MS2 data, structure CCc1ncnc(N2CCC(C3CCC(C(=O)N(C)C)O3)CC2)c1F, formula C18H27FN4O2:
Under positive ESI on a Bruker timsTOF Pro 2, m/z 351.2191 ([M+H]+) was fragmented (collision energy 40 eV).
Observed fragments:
strong (>30%): 154.0786 [C7H9FN3+] 278.1669 [C15H21FN3O+]
medium (5-30%): 72.0448 [C3H6NO+] 107.0864 119.0861 [C9H11+] 142.0793 [C6H9FN3+] 168.0938 [C8H11FN3+] 180.1391 250.1719 [C14H21FN3+] 351.2195 [C18H28FN4O2+]
weak (<5%): 91.0549 147.0814
Ion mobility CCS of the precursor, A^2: 177.3
